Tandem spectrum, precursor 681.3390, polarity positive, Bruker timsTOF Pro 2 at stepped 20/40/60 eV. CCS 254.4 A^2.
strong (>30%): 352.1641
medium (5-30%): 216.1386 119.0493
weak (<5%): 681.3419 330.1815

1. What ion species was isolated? [2M+Na]+
2. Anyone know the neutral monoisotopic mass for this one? 329.1739
3. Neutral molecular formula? C18H23N3O3
4. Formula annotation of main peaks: 352.1641 C18H23N3NaO3+, 216.1386 C14H18NO+, 119.0493 C8H7O+
5. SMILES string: COCc1nc(C2CCCCCN2C(=O)c2cccc(C)c2)no1
